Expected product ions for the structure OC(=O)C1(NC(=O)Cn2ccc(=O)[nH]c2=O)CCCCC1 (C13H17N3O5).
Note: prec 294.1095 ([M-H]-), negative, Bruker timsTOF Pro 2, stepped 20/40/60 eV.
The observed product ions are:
│ M/Z │ rel. int. % │ assignment │
│ 82.0291 │ 3 │ C4H4NO- │
│ 108.0081 │ 3 │ C5H2NO2- │
│ 111.0193 │ 25 │ C4H3N2O2- │
│ 125.0353 │ 4 │ C5H5N2O2- │
│ 142.0873 │ 50 │ C7H12NO2- │
│ 151.0149 │ 12 │ C6H3N2O3- │
│ 163.1237 │ 5 │  │
│ 168.0666 │ 18 │ C8H10NO3- │
│ 181.0979 │ 11 │  │
│ 189.1031 │ 3 │  │
│ 207.1142 │ 100 │  │
│ 250.1194 │ 5 │ C12H16N3O3- │
│ 251.1041 │ 87 │  │
│ 294.1097 │ 62 │ C13H16N3O5- │
Ion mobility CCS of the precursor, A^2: 170.8
